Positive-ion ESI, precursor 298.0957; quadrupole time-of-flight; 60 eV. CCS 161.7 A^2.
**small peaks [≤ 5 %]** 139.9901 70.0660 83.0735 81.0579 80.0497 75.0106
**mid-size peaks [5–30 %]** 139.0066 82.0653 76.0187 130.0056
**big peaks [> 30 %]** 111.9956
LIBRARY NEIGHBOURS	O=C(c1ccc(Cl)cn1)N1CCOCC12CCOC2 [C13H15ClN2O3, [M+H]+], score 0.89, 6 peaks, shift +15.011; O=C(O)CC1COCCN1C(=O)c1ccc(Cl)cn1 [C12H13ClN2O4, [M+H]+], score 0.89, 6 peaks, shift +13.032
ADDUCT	[M+H]+
FORMULA	C13H16ClN3O3
PRECURSOR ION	C13H17ClN3O3+
SMILES	COC(=O)N1CCC(NC(=O)c2cc(Cl)ccn2)CC1
